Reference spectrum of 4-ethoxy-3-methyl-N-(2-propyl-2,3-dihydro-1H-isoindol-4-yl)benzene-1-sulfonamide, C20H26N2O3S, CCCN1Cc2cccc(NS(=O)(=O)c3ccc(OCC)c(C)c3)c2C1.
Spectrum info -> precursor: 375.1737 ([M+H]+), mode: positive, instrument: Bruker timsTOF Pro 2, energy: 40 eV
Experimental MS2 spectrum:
30-100% at m/z 176.132 [C11H16N2+] / 133.077 [C8H9N2+].
5-30% at m/z 147.092 [C9H11N2+] / 119.073 [C8H9N+].
0-5% at m/z 375.174 [C20H27N2O3S+] / 175.123 [C11H15N2+] / 118.066 [C8H8N+].
CCS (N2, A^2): 196.4
